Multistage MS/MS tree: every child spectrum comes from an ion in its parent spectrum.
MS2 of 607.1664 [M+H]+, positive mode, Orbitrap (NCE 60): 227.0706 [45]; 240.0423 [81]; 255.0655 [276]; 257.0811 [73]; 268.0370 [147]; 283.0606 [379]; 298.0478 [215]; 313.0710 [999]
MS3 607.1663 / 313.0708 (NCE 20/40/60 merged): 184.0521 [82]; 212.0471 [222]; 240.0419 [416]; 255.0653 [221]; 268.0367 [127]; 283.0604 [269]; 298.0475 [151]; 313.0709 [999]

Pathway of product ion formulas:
C28H31O15+, minus C11H18O9 gives C17H13O6+
What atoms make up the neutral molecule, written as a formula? C28H30O15
Compound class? Phenylpropanoids and polyketides > Isoflavonoids > Isoflavonoid O-glycosides
2D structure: COc1cc2c(=O)c(-c3ccc4c(c3)OCO4)coc2cc1OC1OC(COC2OCC(O)(CO)C2O)C(O)C(O)C1O
